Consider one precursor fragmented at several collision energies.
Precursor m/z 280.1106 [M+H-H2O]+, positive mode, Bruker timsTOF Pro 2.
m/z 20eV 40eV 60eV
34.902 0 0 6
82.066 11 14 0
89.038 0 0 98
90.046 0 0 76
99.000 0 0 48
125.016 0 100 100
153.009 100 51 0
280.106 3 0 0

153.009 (C8H6ClO+) dominates at low energy and 125.016 (C7H6Cl+) at high energy.
1. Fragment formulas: 153.009 C8H6ClO+; 125.016 C7H6Cl+; 90.046 C7H6+; 89.038 C7H5+; 82.066 C5H8N+
2. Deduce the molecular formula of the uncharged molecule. C15H20ClNO3
3. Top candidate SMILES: CCOC1CC(O)(CNC(=O)c2cccc(C)c2Cl)C1
